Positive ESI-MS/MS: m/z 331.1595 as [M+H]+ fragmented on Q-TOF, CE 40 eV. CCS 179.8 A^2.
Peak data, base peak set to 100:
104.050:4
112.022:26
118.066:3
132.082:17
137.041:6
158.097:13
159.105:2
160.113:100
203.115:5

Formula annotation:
C17H22N4OS
Predicted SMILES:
Cc1ncc(CNC(=O)NC2CCCN(c3ccccc3)C2)s1
Identified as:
3-[(2-methyl-1,3-thiazol-5-yl)methyl]-1-(1-phenylpiperidin-3-yl)urea
